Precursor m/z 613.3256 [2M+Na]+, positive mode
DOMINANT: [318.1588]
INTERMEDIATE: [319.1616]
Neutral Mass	295.1685
Formula	C18H21N3O
Instrument	Bruker timsTOF Pro 2
Collision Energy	20 eV
Ccs	255.8
